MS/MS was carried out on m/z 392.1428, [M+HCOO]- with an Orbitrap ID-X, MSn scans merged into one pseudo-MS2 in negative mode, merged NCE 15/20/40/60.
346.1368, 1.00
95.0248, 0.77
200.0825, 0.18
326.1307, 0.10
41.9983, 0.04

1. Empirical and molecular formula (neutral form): C18H19F2N3O2
2. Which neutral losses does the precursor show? CH2O2 (formic acid from the adduct) to 346.1368
3. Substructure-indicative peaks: 41.9983 = cyanate
4. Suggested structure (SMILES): O=C(Nc1cccc(Cn2cccnc2=O)c1)C1CCCC(F)(F)C1
